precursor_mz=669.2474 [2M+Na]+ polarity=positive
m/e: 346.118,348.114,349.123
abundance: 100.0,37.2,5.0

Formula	C17H22ClNO3
Instrument	Bruker timsTOF Pro 2
Collision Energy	40 eV
Ccs	242.0
